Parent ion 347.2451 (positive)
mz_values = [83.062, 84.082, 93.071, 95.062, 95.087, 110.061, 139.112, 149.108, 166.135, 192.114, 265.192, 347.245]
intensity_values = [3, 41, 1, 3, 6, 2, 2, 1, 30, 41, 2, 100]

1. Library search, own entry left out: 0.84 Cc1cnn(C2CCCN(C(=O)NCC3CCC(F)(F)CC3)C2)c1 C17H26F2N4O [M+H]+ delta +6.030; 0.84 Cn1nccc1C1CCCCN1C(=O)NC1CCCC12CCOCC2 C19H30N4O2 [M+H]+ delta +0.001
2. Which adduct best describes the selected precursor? [M+H]+
3. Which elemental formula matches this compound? C19H30N4O2
4. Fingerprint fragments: 84.082 = tetrahydropyridinium (piperidine type)
5. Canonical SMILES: Cc1cnn(C2CCCN(C(=O)NC3CCCC34CCOCC4)C2)c1
6. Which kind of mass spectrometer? Bruker timsTOF Pro 2
7. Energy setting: stepped 20/40/60 eV
8. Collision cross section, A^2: 184.2
